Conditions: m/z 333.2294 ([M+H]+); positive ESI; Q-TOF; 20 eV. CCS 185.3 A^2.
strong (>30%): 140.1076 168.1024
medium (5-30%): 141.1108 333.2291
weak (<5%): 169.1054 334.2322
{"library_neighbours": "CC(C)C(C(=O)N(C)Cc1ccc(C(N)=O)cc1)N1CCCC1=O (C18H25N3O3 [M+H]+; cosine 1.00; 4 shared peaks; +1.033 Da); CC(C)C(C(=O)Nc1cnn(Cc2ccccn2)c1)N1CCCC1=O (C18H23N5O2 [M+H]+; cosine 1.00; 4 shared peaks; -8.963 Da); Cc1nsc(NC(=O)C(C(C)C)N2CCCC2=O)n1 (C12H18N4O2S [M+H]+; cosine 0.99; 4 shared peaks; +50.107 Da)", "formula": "C18H28N4O2", "smiles": "c1(C)c(NC(=O)C(C(C)C)N2CCCC2=O)cnn1C1CCCC1"}
